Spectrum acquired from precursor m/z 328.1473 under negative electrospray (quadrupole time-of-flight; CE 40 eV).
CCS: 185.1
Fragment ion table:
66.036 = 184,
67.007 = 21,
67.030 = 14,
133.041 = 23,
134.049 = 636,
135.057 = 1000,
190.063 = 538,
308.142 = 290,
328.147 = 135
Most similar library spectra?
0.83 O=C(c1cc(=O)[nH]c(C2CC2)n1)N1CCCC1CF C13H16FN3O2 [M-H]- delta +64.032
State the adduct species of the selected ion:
[M-H]-
Monoisotopic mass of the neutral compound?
329.1540
Possible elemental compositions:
C18H20FN3O2 (+1.9 ppm), C10H27N5O3S2 (-2.9 ppm), C17H25ClFNO2 (-3.7 ppm), C12H22F3N3O4 (-5.1 ppm); 41 CHNOPSFCl formulas within 10 ppm
Formula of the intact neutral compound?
C18H20FN3O2
Product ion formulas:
190.063 C9H8N3O2-; 135.057 C7H7N2O-; 134.049 C7H6N2O-
Can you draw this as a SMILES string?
CC(C)(CNC(=O)c1cc(=O)[nH]c(C2CC2)n1)c1ccccc1F
